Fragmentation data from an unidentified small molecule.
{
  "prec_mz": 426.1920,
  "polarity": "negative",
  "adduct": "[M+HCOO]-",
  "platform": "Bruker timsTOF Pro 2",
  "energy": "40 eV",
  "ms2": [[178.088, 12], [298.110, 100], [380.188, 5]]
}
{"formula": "C23H27NO4", "smiles": "O=C(c1ccc(OC2CCCCC2)cc1)N1CCOC(c2cccc(O)c2)C1", "name": "3-{4-[4-(cyclohexyloxy)benzoyl]morpholin-2-yl}phenol"}
